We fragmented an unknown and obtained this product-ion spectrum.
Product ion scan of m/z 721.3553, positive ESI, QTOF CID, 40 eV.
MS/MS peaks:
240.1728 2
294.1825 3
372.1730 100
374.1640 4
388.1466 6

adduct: [2M+Na]+
formula: C18H27N3O2S
smiles: Cc1ccc(CN2CCC(CN(C)C(=O)C3CCCC(=O)N3)C2)s1
name: N-methyl-N-({1-[(5-methylthiophen-2-yl)methyl]pyrrolidin-3-yl}methyl)-6-oxopiperidine-2-carboxamide
